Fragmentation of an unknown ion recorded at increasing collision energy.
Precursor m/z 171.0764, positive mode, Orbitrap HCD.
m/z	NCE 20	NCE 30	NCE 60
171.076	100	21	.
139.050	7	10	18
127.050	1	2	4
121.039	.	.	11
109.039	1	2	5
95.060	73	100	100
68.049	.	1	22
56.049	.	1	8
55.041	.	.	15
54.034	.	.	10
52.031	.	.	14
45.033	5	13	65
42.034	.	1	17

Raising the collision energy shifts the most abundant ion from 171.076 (C7H11N2O3+) to 95.060 (C5H7N2+).
Q: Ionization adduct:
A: [M+H]+
Q: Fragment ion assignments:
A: 139.050 C6H7N2O2+; 121.039 C6H5N2O+; 95.060 C5H7N2+; 45.033 C2H5O+
Q: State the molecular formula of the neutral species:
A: C7H10N2O3
Q: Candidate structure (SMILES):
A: COCc1nn(C)cc1C(=O)O
